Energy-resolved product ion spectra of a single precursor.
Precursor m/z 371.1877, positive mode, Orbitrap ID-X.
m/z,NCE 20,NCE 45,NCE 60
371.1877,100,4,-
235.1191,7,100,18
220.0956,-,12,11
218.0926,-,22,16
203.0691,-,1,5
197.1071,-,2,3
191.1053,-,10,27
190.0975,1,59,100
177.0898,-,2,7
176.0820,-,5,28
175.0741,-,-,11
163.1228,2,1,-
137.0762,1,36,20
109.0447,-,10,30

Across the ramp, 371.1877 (C20H24FN4O2+) is the base peak at the low end and 190.0975 (C10H12N3O+) at the high end.
Q: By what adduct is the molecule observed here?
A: [M+H]+
Q: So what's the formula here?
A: C20H23FN4O2
Q: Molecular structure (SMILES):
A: Cc1nc2c(c(C)c1CC(=O)NC(C)(C)c1ccc(F)cc1)c(=O)[nH]n2C
